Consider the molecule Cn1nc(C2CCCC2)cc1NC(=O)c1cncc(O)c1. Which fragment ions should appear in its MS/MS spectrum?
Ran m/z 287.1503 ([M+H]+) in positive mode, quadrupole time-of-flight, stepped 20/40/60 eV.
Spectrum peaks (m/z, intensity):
strong (>30%): 94.0290 [C5H4NO+] 122.0240 [C6H4NO2+] 287.1512 [C15H19N4O2+]
medium (5-30%): 98.0716 [C4H8N3+] 166.1343 [C9H16N3+] 219.0881 [C10H11N4O2+]
weak (<5%): 76.0182 [C5H2N+] 99.0554 167.1189
